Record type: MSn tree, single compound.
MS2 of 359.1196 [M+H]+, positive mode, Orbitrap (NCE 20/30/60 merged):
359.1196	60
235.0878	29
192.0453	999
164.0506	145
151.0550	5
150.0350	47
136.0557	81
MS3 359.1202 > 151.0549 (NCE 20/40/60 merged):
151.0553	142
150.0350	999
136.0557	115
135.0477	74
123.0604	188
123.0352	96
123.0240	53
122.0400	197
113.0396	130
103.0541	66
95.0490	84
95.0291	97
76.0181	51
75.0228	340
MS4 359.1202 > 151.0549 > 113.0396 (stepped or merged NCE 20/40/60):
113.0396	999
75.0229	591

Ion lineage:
C19H17F2N2O3+ -(C10H9FN2O2)-> C9H8FO+ -(C3H2)-> C6H6FO+
- Neutral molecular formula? C19H16F2N2O3
- In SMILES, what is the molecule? c1ccc2c(c1F)CN(C(=O)c1cc3c(cc1F)NC(=O)CC3)CCO2
